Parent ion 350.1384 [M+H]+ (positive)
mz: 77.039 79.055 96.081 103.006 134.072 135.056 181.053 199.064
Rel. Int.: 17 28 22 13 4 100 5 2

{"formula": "C16H20ClN5O2", "rdbe": "9", "groups": "amide; alcohol; pyrazole; aryl chloride", "smiles": "O=C(NC1CC(Cn2cc(Cl)cn2)CC1O)c1cc(C2CC2)[nH]n1", "instrument": "Bruker timsTOF Pro 2", "collision_energy": "40 eV", "ccs": "186.4"}
